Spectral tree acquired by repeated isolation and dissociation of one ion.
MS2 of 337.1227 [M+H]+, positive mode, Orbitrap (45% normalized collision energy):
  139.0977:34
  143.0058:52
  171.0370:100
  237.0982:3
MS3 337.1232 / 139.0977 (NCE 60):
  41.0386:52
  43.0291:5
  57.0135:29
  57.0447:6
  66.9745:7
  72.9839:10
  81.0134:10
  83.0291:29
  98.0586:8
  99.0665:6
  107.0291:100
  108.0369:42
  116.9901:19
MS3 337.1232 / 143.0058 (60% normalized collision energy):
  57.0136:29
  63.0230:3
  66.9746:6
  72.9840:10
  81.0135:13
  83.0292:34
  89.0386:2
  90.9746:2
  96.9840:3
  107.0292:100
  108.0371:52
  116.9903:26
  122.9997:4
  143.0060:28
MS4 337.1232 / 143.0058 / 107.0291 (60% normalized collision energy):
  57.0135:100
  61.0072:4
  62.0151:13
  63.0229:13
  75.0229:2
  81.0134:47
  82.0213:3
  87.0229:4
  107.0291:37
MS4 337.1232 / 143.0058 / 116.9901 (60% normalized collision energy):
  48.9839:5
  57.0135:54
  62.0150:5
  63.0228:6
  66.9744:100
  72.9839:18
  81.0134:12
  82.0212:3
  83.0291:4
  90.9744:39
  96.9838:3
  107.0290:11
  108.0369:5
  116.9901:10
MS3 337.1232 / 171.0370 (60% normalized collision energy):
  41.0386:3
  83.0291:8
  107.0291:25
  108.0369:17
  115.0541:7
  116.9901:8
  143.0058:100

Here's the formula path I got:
C16H19ClFN4O+, minus C10H8ClFO gives C6H11N4+
C16H19ClFN4O+, minus C7H10N4O gives C9H9ClF+
{"formula": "C16H18ClFN4O", "smiles": "Cc1nnc(NC(=O)C(C)(C)c2ccc(Cl)cc2F)n1C1CC1"}
